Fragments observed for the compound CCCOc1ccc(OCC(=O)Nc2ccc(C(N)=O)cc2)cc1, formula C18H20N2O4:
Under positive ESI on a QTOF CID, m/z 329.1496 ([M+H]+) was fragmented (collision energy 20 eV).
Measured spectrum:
```
> 106.066,60 C7H8N+
> 109.029,156 C6H5O2+
> 110.036,82 C6H6O2+
> 120.045,463 C7H6NO+
> 123.044,137 C7H7O2+
> 137.072,207 C7H9N2O+
> 151.040,53 C8H7O3+
> 151.076,58 C9H11O2+
> 152.084,238 C9H12O2+
> 165.092,281 C10H13O2+
> 177.066,101 C9H9N2O2+
> 178.073,58 C9H10N2O2+
> 179.081,39 C9H11N2O2+
> 287.103,300 C15H15N2O4+
> 312.124,999 C18H18NO4+
> 329.150,377 C18H21N2O4+
```
CCS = 195.0
